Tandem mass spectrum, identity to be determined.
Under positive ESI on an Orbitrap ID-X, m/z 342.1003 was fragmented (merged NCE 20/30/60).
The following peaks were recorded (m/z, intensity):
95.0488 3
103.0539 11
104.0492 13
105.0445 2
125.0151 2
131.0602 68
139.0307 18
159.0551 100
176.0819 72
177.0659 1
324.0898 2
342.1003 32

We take [M+H]+, so the intact neutral weighs 342.1003 - 1.0073 = 341.0930 Da.
Formula: C18H16ClN3O2, -0.2 ppm, RDBE 12 (one of 36 candidates at 5 ppm).
The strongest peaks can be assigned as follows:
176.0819 C9H10N3O+, loss of C9H7ClO
159.0551 C9H7N2O+, loss of C9H10ClNO
139.0307 C8H8Cl+, loss of C10H9N3O2
131.0602 C8H7N2+, loss of C10H10ClNO2
103.0539 C8H7+, loss of C10H10ClN3O2
Fragment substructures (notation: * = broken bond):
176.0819 *NCc1nccnc1-c1ccco1
159.0551 *Cc1nccnc1-c1ccco1
139.0307 *CCc1cccc(Cl)c1
103.0539 *CCc1cccc(*)c1
Best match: O=C(CCc1cccc(Cl)c1)NCc1nccnc1-c1ccco1 [C18H16ClN3O2]
